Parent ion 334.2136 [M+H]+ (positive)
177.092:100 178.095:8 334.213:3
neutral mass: 333.2052
formula: C18H27N3O3
fragments: 177.092 C11H13O2+
name: 4-[(3-cyclopropoxy-4-methoxyphenyl)methyl]-N,N-dimethylpiperazine-1-carboxamide
smiles: COc1ccc(CN2CCN(C(=O)N(C)C)CC2)cc1OC1CC1
instrument: Bruker timsTOF Pro 2
collision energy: 20 eV
ccs: 184.0
